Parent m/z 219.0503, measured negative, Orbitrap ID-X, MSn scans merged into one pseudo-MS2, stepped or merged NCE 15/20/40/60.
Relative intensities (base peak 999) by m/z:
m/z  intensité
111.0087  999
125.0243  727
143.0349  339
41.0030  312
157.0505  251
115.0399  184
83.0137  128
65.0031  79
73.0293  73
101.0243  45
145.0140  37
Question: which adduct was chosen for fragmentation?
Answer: [M-H]-
Question: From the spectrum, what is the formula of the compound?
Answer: C8H12O7
Question: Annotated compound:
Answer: dimethyl
Question: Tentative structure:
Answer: O(C)C(=O)C(O)(CC(=O)O)CC(=O)OC
